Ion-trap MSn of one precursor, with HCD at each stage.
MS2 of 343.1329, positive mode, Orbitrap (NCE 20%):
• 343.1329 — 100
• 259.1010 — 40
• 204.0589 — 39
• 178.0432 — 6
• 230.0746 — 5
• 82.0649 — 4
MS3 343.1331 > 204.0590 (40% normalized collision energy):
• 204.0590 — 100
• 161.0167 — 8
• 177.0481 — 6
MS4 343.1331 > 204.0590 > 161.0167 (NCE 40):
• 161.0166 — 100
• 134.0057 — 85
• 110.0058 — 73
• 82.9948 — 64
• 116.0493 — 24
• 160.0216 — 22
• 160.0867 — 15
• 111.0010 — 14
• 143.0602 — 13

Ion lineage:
C16H19N6OS+ -(C6H9N3O)-> C10H10N3S+ -(C2H5N)-> C8H5N2S+
{"adduct": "[M+H]+", "formula": "C16H18N6OS", "smiles": "C1CN(Cc2noc(C)n2)CCN1c1ccc(-c2cccs2)nn1"}
